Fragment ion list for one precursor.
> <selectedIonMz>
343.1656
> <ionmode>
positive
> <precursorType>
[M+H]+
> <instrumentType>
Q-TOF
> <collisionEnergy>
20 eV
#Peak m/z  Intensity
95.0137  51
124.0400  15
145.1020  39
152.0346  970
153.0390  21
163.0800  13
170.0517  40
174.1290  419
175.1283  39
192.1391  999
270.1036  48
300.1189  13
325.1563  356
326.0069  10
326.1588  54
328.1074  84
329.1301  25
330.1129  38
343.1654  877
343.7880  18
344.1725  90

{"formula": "C19H22N2O4", "rdbe": "10", "smiles": "COc1cc(=O)[nH]cc1C(=O)N1CCCC(CO)(c2ccccc2)C1"}
